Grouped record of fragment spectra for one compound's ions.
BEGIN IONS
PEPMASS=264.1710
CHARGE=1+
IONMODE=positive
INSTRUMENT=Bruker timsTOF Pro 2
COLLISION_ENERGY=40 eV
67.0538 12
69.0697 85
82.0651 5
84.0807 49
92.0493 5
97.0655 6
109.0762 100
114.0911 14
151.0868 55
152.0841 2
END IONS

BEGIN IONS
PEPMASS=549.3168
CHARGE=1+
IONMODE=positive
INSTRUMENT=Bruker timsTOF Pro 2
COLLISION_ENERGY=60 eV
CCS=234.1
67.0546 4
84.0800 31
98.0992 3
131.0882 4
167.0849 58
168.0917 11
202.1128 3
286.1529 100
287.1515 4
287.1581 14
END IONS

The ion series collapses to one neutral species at 263.1637 from 264.1710 as [M+H]+, 263.1638 from 549.3168 as [2M+Na]+.
formula	C14H21N3O2
fragments	from the [2M+Na]+ precursor, 286.1529 C14H21N3NaO2+, 84.0800 C5H10N+, 67.0546 C5H7+
smiles	c1(C2(NC(=O)C3CCCC3)CCCC2)noc(C)n1
